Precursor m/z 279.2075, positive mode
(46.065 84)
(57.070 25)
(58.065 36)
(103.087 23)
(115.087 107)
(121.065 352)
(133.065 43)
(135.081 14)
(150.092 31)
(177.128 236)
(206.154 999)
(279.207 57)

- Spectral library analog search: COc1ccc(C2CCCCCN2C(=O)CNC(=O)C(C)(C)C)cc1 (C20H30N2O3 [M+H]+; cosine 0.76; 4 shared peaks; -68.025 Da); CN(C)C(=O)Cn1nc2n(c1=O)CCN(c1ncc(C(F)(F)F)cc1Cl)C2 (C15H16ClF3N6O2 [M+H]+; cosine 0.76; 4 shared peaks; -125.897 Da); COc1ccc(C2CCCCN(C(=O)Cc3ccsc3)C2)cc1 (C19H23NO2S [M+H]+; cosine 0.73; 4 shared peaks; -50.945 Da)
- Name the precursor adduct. [M+H]+
- Formulas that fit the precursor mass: C13H27FN2O3 (-1.2 ppm), C16H26N2O2 (+2.9 ppm), C14H31O3P (-3.1 ppm); 5 CHNOPSFCl formulas within 5 ppm
- Top-ranked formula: C16H26N2O2
- What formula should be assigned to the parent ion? C16H27N2O2+
- Anything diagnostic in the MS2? 57.070 = butyl cation
- Moieties: amide, secondary amine, benzene ring
- Write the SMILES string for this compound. c1ccc(OCCCC)cc1CCNCC(=O)N(C)C
- Exam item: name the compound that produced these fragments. Evenamide
- Instrument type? Orbitrap ID-X
- Which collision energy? NCE 30
